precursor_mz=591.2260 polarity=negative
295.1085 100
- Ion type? [2M-H]-
- Give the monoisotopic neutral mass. 296.1161
- Neutral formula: C17H16N2O3
- Annotated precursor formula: C34H31N4O6-
- Note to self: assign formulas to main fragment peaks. 295.1085 C17H15N2O3-
- Rings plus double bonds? 11
- Instrument: Bruker timsTOF Pro 2
- Energy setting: 20 eV
- Collision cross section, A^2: 236.2
